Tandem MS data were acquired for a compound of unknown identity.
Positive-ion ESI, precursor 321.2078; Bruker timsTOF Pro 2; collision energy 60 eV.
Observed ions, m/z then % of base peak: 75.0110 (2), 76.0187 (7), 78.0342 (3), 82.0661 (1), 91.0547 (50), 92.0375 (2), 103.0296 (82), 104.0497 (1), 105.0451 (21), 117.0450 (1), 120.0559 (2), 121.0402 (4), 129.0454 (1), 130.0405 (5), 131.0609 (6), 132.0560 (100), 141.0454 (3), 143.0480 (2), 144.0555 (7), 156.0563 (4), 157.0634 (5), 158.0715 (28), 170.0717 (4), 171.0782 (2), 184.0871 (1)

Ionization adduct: [M+H]+
Parent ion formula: C20H25N4+
Lost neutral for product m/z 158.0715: C11H17N
Which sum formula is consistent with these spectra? C20H24N4
Which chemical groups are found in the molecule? secondary amine; aniline nitrogen; nitrile; benzene ring; pyridine; piperidine
Candidate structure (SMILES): CC(CNC1CCN(c2ccc(C#N)cn2)CC1)c1ccccc1
